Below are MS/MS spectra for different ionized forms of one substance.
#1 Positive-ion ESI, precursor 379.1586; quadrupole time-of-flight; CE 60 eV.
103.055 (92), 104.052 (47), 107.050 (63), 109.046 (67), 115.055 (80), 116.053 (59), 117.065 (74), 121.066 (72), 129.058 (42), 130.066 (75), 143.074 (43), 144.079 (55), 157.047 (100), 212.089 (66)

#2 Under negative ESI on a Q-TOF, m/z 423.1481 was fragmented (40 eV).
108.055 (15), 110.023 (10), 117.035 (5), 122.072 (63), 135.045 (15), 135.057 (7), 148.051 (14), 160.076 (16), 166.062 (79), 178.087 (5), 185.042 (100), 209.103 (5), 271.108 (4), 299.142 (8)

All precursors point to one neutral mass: 378.1513 from 379.1586 as [M+H]+; 378.1499 from 423.1481 as [M+HCOO]-.
{"formula": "C18H20F2N4O3", "fragments": "from the [M+HCOO]- precursor, 185.042 C9H7F2O2-, 166.062 C7H8N3O2-, 160.076 C10H10NO-, 122.072 C6H8N3-, 108.055 C5H6N3-", "smiles": "O=C(Cn1cc(C2CC2)nn1)N1CCOC(c2cccc(OC(F)F)c2)C1", "name": "2-(4-cyclopropyl-1H-1,2,3-triazol-1-yl)-1-{2-[3-(difluoromethoxy)phenyl]morpholin-4-yl}ethan-1-one"}
